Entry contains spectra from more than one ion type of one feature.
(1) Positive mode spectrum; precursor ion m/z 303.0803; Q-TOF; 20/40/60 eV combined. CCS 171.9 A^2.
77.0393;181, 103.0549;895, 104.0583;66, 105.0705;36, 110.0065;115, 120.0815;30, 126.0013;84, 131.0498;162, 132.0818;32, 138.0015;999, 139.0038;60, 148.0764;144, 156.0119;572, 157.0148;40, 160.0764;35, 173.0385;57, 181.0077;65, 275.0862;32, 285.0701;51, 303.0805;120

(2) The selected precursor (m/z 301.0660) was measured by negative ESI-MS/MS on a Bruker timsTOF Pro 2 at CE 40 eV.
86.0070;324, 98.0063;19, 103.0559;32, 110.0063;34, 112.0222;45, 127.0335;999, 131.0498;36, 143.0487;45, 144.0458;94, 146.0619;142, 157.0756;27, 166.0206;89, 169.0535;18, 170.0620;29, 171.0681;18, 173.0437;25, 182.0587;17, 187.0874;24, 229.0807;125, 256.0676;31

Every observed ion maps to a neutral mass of 302.0730 from 303.0803 as [M+H]+, 302.0733 from 301.0660 as [M-H]-.
formula	C15H14N2O3S
fragments	from the [M-H]- precursor, 229.0807 C13H13N2S-; 146.0619 C9H8NO-; 144.0458 C9H6NO-; 127.0335 C5H7N2S-; 86.0070 C3H4NS-
smiles	C(=O)(NCCc1nc(C(=O)O)cs1)C1Cc2ccccc21
